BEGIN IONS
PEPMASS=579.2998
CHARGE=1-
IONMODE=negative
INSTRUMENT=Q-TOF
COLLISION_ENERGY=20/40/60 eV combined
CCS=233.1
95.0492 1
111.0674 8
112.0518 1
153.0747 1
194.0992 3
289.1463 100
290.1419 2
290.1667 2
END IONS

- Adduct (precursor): [2M-H]-
- what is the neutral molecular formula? C15H19FN4O
- Precursor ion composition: C30H37F2N8O2-
- Molecular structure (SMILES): c1ccc(CC(C)CC(=O)NCc2n[nH]c(C)n2)cc1F
